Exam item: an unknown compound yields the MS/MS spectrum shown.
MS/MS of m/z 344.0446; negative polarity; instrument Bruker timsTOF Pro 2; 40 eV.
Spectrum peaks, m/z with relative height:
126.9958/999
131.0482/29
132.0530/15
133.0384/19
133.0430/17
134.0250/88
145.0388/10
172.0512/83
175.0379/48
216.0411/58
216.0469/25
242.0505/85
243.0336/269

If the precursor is [M-H]-, then M = 344.0446 + 1.0073 = 345.0519 Da.
Formula: C16H12ClN3O4, +0.7 ppm, RDBE 12 (one of 106 candidates at 10 ppm).
Product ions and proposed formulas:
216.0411 C10H6N3O3-, loss of C6H5ClO
172.0512 C9H6N3O-, loss of C7H5ClO3
126.9958 C6H4ClO-, loss of C10H7N3O3
It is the C16H12ClN3O4 compound drawn as O=C(COc1ccc(Cl)cc1)Nc1cccc(-c2noc(=O)[nH]2)c1.
